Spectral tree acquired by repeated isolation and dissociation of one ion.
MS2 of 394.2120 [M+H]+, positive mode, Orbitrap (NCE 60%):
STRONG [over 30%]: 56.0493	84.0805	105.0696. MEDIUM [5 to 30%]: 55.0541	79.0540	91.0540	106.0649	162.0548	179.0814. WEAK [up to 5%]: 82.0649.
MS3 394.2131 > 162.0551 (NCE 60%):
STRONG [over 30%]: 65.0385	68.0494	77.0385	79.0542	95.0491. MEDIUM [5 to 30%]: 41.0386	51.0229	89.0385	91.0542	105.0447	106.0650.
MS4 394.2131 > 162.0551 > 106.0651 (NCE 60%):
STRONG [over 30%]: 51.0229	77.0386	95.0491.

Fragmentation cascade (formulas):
C23H28N3O3+ -(C14H20N2O)-> C9H8NO2+ -(C2O2)-> C7H8N+
Suggest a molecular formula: C23H27N3O3. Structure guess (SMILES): O=C(NC1CCN(C(=O)CCc2ccccc2)CC1)c1cc(C2CC2)[nH]c(=O)c1.
